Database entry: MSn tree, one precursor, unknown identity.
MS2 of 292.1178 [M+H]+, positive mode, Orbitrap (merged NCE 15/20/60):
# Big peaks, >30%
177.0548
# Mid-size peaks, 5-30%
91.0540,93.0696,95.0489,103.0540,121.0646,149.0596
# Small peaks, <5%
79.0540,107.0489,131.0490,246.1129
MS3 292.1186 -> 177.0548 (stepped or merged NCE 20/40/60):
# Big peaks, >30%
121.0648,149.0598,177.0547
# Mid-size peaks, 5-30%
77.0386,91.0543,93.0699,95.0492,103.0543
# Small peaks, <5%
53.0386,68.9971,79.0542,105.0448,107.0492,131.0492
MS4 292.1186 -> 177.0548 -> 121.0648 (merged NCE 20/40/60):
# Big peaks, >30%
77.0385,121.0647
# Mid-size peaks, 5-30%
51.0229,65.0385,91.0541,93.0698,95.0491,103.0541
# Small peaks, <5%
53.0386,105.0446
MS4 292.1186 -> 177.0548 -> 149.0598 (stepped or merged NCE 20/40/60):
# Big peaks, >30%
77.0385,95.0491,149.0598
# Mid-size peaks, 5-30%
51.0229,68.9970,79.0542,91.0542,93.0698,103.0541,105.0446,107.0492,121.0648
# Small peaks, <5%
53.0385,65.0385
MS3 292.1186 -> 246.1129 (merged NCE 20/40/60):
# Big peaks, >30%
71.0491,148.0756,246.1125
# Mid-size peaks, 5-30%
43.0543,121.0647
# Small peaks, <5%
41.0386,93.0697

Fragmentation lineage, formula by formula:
C15H18NO5+ -(C5H9NO2)-> C10H9O3+ -(C2O2)-> C8H9O+
C15H18NO5+ -(C5H9NO2)-> C10H9O3+ -(CO)-> C9H9O2+
C15H18NO5+ -(CH2O2)-> C14H16NO3+
Q: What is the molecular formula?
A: C15H17NO5
Q: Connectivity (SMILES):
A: N(C(=O)C1CCCO1)C(C(=O)O)c1ccc2c(c1)CCO2
Q: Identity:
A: 2-(2,3-dihydro-1-benzofuran-5-yl)-2-{[(2S)-oxolan-2-yl]formamido}acetic acid
